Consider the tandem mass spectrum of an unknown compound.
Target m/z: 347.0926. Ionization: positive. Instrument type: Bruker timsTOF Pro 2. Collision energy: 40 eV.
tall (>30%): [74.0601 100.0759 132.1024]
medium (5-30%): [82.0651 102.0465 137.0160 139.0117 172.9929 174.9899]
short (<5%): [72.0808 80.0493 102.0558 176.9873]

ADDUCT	[M+H]+
FORMULA	C15H20Cl2N2O3
GROUPS	methoxy; urea; benzene ring; morpholine; aryl chloride
SMILES	C1(COC)CN(C(=O)NC(C)c2cccc(Cl)c2Cl)CCO1
